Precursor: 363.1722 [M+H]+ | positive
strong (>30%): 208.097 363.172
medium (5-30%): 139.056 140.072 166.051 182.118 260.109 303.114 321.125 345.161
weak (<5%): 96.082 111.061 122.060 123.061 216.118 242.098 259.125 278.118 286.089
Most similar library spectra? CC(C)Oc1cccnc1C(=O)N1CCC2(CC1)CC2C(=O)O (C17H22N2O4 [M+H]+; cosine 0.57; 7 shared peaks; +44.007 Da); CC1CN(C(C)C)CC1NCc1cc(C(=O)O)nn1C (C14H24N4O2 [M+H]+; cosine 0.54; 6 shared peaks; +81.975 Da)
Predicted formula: C19H23FN2O4
Output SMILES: Cc1[nH]c(C(=O)NCc2ccc(CO)c(F)c2)c(C)c1C(=O)OC(C)C
Common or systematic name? propan-2-yl 5-({[3-fluoro-4-(hydroxymethyl)phenyl]methyl}carbamoyl)-2,4-dimethyl-1H-pyrrole-3-carboxylate
MS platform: Bruker timsTOF Pro 2
Energy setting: 20 eV
Collision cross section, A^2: 195.0
